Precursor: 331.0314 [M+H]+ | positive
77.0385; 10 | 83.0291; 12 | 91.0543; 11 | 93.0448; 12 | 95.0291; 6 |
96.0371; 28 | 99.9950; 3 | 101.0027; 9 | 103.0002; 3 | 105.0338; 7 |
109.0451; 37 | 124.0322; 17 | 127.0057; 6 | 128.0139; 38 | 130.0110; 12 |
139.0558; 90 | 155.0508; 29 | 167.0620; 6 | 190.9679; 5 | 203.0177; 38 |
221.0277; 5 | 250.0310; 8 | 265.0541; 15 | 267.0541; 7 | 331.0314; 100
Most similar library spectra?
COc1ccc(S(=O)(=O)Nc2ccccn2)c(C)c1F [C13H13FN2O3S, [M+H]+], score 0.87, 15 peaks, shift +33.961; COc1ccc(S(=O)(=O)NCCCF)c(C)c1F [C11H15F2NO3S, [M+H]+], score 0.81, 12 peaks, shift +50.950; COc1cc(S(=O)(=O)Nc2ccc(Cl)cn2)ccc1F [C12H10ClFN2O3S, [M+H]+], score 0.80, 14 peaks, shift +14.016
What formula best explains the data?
C13H12ClFN2O3S
Give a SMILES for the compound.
COc1ccc(S(=O)(=O)Nc2ncccc2Cl)c(C)c1F
Instrument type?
Bruker timsTOF Pro 2
Which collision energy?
20/40/60 eV combined
Collision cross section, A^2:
168.1
